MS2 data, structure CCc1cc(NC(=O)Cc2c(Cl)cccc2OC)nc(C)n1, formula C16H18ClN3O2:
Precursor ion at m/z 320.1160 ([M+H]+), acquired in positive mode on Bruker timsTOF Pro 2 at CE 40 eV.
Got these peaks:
strong (>30%): 138.103 [C7H12N3+]
medium (5-30%): 155.027 [C8H8ClO+] 125.016 [C7H6Cl+] 123.080 [C8H11O+] 97.077
CCS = 176.7
